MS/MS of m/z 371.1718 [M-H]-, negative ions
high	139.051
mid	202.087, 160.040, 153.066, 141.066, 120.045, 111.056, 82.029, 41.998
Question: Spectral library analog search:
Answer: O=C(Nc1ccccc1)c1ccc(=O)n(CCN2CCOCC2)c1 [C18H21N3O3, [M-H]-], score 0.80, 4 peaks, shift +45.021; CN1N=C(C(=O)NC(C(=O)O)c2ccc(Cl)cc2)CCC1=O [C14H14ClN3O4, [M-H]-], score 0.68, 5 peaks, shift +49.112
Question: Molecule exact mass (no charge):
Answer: 372.1798
Question: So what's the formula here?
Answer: C19H24N4O4
Question: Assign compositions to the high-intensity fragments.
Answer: 139.051 C6H7N2O2-; 111.056 C5H7N2O-; 41.998 CNO-
Question: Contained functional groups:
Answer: amide; benzene ring; pyrimidine
Question: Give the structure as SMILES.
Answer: CC(C)C(NC(=O)c1ccccc1)C(=O)NCc1cc(=O)n(C)c(=O)n1C
Question: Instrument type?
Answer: Orbitrap ID-X
Question: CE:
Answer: NCE 45%
